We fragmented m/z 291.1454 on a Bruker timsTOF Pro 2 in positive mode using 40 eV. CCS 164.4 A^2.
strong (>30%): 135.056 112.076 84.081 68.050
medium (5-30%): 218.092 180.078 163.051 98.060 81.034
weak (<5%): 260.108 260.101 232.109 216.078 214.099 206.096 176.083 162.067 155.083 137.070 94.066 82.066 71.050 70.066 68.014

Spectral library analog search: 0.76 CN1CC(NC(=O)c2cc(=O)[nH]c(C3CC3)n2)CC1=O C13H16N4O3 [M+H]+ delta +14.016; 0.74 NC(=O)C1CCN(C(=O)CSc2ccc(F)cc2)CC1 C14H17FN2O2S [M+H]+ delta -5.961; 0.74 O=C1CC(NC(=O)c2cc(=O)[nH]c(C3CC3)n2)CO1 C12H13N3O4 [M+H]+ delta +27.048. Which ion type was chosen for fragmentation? [M+H]+. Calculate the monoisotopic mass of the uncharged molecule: 290.1379. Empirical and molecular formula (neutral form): C14H18N4O3. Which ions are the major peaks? 218.092 C11H12N3O2+; 163.051 C8H7N2O2+; 135.056 C7H7N2O+; 112.076 C6H10NO+; 98.060 C5H8NO+; 84.081 C5H10N+; 81.034 C5H5O+; 68.050 C4H6N+. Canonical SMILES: CN1C(=O)CCC1CNC(=O)c1cc(=O)[nH]c(C2CC2)n1.
